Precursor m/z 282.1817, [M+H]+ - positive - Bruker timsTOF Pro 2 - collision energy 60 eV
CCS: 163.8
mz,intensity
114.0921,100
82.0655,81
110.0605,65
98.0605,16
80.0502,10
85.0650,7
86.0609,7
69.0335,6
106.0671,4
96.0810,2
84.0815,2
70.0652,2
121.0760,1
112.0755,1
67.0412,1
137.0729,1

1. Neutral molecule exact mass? 281.1739
2. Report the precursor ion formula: C14H24N3O3+
3. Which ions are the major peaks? 114.0921 C6H12NO+; 110.0605 C6H8NO+; 98.0605 C5H8NO+; 82.0655 C5H8N+; 80.0502 C5H6N+
4. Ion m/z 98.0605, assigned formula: C5H8NO+
5. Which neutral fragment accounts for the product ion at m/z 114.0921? C8H12N2O2
6. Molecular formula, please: C14H23N3O3
7. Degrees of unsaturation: 5
8. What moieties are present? amide, methoxy, tertiary amine, pyrrolidine
9. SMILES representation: CNC(=O)C1(COC)CCCN1Cc1nc(C)c(C)o1
